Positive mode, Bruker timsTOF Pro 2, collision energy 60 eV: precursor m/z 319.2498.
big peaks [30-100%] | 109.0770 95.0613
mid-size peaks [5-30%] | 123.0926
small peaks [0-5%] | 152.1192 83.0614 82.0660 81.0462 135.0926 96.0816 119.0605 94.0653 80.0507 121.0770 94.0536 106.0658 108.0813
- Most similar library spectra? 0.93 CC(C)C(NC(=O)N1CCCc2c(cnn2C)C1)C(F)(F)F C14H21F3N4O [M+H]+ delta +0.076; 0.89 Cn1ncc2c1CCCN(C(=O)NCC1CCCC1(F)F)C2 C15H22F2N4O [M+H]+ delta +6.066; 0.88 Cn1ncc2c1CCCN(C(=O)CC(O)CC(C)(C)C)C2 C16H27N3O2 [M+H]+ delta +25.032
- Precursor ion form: [M+H]+
- what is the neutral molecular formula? C18H30N4O
- Formula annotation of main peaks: 123.0926 C7H11N2+; 109.0770 C6H9N2+; 95.0613 C5H7N2+
- How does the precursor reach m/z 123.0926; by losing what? C11H20N2O
- Assigned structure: CCCC(NC(=O)N1CCCc2c(cnn2C)C1)C1CCCC1
